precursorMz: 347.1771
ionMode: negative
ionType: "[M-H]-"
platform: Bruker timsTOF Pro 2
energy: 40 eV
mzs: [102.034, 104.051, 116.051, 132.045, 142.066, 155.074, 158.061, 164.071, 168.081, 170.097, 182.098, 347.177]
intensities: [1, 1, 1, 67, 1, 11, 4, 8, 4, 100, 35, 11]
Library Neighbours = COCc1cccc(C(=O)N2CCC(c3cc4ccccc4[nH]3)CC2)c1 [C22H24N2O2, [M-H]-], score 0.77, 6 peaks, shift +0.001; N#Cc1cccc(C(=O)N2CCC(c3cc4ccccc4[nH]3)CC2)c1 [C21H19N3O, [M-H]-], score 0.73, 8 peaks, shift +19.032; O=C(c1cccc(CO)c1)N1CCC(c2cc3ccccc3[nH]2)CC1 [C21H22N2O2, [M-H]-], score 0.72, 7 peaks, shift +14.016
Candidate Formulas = C16H29ClF4O (+0.2 ppm), C22H24N2O2 (+1.7 ppm), C14H25F5N2O2 (+2.2 ppm), C9H26F2N8O2S (-6.8 ppm); 43 CHNOPSFCl formulas within 10 ppm
Formula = C22H24N2O2
Groups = amide; methoxy; benzene ring; indole; piperidine
Smiles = COCc1ccccc1C(=O)N1CCC(c2cc3ccccc3[nH]2)CC1
